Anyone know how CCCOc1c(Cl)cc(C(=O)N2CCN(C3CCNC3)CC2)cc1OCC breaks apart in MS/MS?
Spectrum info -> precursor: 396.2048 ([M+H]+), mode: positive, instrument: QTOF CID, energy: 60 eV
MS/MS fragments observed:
{"moz": [79.018, 107.013, 114.995, 142.990, 170.985, 199.016], "height": [9, 15, 7, 36, 100, 26], "assignment": ["C5H3O+", "", "", "", "", "C9H8ClO3+"]}
Collision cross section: 203.6
